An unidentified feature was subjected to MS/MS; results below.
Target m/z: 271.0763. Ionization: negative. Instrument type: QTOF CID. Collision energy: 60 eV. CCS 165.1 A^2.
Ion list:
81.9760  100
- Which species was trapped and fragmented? [M-H]-
- Formula: C11H16N2O4S
- Which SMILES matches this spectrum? CCCC(CNC(=O)c1cc(OC)ns1)C(=O)O
